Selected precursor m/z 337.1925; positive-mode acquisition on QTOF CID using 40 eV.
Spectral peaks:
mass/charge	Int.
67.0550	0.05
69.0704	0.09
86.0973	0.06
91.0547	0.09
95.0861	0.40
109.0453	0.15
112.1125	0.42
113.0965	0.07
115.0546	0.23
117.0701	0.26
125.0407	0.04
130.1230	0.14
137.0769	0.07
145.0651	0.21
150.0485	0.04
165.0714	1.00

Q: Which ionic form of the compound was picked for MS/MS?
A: [M+H]+
Q: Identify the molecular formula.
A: C18H25FN2O3
Q: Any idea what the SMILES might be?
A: CC1OC(C)CC1CNC(=O)NCc1cccc(OC2CC2)c1F
